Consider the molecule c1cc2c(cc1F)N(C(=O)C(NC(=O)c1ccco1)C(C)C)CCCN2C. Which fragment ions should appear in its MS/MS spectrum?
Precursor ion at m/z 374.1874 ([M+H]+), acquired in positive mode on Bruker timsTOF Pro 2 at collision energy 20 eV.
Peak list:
374.189	13	C20H25FN3O3+
194.082	22	C10H12NO3+
181.114	100	C10H14FN2+
166.087	59
95.014	3
